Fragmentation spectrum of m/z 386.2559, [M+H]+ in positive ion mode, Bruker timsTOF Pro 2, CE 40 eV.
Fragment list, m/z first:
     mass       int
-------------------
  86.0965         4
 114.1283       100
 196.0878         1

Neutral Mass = 385.2478
Formula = C21H31N5O2
Fragments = 114.1283 C7H16N+; 86.0965 C5H12N+
Rdbe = 9
Smiles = C1C(OC)CN(C(=O)C(CC)N(CC)CC)C1c1nc(-c2cccnc2)c[nH]1
